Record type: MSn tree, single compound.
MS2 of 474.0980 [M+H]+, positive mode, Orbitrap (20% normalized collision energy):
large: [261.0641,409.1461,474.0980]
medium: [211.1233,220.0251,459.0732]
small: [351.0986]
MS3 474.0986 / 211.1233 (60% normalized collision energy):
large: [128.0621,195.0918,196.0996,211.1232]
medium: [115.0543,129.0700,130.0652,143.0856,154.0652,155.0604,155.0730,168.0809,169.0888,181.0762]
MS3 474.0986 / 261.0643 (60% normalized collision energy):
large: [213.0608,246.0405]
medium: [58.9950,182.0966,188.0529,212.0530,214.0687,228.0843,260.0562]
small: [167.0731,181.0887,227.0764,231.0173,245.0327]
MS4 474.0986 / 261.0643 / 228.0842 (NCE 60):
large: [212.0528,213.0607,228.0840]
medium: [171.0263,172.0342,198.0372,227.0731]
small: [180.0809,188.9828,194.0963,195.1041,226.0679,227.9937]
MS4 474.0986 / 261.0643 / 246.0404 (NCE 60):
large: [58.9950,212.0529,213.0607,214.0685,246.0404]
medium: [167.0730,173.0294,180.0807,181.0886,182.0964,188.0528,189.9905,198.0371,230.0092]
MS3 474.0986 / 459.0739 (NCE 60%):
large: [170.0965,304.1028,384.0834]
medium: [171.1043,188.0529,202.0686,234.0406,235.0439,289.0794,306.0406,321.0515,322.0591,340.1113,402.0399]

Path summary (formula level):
C22H24N3O3S3+, minus CH3 gives C21H21N3O3S3+
Anyone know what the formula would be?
C22H23N3O3S3
Exam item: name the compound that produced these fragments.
N-[4-[(4,4,5,8-tetramethyldithiolo[3,4-c]quinolin-1-ylidene)amino]phenyl]sulfonylacetamide
Give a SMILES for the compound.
S(=O)(=O)(NC(C)=O)c1ccc(N=c2ssc3c2-c2cc(C)ccc2N(C)C3(C)C)cc1
